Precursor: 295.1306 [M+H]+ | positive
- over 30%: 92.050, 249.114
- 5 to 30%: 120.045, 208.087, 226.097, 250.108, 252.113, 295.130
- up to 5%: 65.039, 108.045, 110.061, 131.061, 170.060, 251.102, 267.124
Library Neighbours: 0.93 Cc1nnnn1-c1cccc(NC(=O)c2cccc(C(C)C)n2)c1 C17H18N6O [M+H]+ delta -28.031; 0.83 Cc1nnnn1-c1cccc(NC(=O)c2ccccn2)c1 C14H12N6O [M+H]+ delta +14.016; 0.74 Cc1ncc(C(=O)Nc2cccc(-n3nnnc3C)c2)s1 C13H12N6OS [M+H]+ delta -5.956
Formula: C15H14N6O
Smiles: n1c(C)cccc1C(=O)Nc1cccc(-n2nnnc2C)c1
Instrument: Bruker timsTOF Pro 2
Collision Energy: 20 eV
Ccs: 175.8
